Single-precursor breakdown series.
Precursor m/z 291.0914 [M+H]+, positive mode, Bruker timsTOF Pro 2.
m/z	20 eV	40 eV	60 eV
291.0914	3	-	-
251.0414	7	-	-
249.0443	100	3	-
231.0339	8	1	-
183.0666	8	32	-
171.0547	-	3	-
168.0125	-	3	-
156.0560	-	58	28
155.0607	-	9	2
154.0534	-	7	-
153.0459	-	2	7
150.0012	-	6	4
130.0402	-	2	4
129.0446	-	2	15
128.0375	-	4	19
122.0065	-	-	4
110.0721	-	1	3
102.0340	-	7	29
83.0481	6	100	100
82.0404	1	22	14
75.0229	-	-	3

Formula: C13H14N4O2S
Smiles: CC(C)n1nccc1NS(=O)(=O)c1ccc(C#N)cc1
